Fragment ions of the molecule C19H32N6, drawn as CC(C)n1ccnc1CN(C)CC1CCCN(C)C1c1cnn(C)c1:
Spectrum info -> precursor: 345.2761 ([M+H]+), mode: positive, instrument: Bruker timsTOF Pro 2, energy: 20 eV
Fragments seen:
big peaks, above 30% of base peak at m/z 166.1350 [C9H16N3+]; 345.2771 [C19H33N6+].
mid-size peaks, 5-30% at m/z 123.0927 [C7H11N2+]; 192.1504 [C11H18N3+].
small peaks, below 5% at m/z 154.1344 [C8H16N3+].
